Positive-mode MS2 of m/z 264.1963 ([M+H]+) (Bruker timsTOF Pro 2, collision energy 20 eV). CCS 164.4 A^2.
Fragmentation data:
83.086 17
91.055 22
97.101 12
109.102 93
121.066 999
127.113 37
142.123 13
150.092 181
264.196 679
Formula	C16H25NO2
Smiles	COc1cccc(CNCC2CCOC2C(C)C)c1
